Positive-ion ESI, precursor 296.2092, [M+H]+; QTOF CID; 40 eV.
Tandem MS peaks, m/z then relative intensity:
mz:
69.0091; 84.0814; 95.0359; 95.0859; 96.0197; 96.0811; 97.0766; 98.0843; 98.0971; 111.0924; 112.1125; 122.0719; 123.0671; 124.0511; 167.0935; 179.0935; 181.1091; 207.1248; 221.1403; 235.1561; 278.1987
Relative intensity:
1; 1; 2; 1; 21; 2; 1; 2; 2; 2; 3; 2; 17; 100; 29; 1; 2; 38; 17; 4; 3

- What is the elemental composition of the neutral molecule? C14H25N5O2
- Compound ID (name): 1-[4-(2-ethyl-2H-1,2,3-triazole-4-carbonyl)-3-methylpiperazin-1-yl]-2-methylpropan-2-ol
- 2D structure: CCn1ncc(C(=O)N2CCN(CC(C)(C)O)CC2C)n1
